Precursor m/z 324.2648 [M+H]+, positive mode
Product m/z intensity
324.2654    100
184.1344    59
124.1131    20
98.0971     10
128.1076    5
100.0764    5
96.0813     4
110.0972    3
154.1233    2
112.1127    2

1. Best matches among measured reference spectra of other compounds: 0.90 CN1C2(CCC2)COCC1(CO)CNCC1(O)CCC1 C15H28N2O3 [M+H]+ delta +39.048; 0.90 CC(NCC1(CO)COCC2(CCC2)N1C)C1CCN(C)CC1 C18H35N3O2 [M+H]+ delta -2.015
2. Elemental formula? C18H33N3O2
3. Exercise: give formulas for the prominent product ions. 184.1344 C10H18NO2+; 124.1131 C8H14N+; 98.0971 C6H12N+
4. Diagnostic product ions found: 100.0764 = methylene-morpholinium
5. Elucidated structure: CN1C2(CCC2)COCC1(CO)CNC1CCN2CCCC2C1
6. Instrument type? Bruker timsTOF Pro 2
7. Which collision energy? 20/40/60 eV combined
8. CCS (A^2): 177.9
